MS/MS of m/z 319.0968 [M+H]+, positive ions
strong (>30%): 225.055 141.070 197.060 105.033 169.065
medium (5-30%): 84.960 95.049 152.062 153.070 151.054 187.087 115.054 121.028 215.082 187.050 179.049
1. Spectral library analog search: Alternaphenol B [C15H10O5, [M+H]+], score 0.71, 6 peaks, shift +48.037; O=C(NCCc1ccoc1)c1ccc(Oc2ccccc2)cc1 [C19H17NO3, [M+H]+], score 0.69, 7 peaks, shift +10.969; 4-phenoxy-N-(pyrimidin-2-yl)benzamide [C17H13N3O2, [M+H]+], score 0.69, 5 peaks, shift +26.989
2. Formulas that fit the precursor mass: C11H16FN4O4P (+0.6 ppm), C20H14O4 (+1.0 ppm), C8H15ClN10S (+1.5 ppm); 34 CHNOPSFCl formulas within 5 ppm
3. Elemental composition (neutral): C20H14O4
4. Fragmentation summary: 225.055 C14H9O3+, 197.060 C13H9O2+, 169.065 C12H9O+, 105.033 C7H5O+, 95.049 C6H7O+
5. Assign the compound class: Benzofurans / Benzofuranones
6. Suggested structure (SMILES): c1ccc2c(c1)C(c1ccc(O)cc1)(c1ccc(O)cc1)OC2=O
7. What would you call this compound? phenolphthalein
8. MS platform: Orbitrap ID-X
9. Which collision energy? 60% (normalized)
